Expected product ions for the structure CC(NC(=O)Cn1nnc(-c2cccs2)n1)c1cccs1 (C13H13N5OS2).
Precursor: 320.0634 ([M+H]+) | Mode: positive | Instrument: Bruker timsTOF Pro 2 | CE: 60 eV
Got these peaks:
m/z = 67.0548,77.0391,85.0110,97.0114,110.0069,111.0273,113.0228
norm. int. = 10,22,3,5,9,100,4
annotation = -,-,C4H5S+,C5H5S+,C5H4NS+,C6H7S+,-
CCS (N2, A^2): 178.5
